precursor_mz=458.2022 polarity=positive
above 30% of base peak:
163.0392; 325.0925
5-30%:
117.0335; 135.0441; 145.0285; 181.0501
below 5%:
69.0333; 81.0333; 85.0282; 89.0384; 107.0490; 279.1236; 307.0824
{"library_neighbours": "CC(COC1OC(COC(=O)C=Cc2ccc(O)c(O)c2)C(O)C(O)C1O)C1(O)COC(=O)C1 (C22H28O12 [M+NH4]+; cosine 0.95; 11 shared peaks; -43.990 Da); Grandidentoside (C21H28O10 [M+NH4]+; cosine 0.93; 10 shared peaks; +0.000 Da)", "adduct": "[M+NH4]+", "neutral_mass": "440.1682", "formula": "C21H28O10", "fragments": "325.0925 C15H17O8+; 163.0392 C9H7O3+; 135.0441 C8H7O2+", "instrument": "Orbitrap ID-X", "collision_energy": "stepped or merged NCE 15/20/60"}
